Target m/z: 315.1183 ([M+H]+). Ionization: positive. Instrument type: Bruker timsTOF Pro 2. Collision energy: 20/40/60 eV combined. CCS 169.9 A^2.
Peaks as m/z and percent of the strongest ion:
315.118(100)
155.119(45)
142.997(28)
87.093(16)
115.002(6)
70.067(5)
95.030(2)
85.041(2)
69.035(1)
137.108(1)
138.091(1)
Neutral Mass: 314.1100
Diagnostic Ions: 70.067 = pyrrolinium (proline/pyrrolidine immonium)
Formula: C14H19FN2O3S
Groups: amide, primary amine, benzene ring, pyrrolidine, aryl fluoride
Smiles: CC(CC(=O)N1CCC(N)C1)S(=O)(=O)c1ccc(F)cc1
